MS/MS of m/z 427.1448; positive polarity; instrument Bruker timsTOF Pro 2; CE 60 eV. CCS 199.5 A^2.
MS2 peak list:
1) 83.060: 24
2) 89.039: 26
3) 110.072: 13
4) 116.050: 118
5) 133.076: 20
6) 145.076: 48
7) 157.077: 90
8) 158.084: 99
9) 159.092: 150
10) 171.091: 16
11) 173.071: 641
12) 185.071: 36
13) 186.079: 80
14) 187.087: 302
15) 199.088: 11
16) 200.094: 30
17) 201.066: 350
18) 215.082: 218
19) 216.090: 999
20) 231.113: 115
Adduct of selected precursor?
[M+H]+
Monoisotopic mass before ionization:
426.1362
Which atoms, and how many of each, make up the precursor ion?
C21H23N4O4S+
Give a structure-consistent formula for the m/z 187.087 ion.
C11H11N2O+
Provide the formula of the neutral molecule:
C21H22N4O4S
Functional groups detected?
methoxy, nitrile, sulfonamide, benzene ring, imidazole
Can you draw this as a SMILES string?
COc1cc(OC)cc(C(NS(=O)(=O)Cc2ccc(C#N)cc2)c2nccn2C)c1
Name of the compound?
1-(4-cyanophenyl)-N-[(3,5-dimethoxyphenyl)(1-methyl-1H-imidazol-2-yl)methyl]methanesulfonamide
